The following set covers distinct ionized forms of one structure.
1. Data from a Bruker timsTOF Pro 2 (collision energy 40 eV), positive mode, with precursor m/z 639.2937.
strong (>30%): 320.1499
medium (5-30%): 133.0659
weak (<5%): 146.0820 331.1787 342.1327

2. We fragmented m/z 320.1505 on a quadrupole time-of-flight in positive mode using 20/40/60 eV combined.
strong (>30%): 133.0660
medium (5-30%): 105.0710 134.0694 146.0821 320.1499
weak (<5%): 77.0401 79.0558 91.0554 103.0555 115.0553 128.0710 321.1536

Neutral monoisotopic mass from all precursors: 319.1432 from 639.2937 as [2M+H]+, 319.1432 from 320.1505 as [M+H]+.
1. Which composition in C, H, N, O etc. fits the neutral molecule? C17H21NO5
2. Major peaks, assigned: from the [2M+H]+ precursor, 320.1499 C17H22NO5+; 133.0659 C9H9O+
3. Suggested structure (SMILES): O=C(O)CC1CN(C(=O)CC2OCCc3ccccc32)CCO1
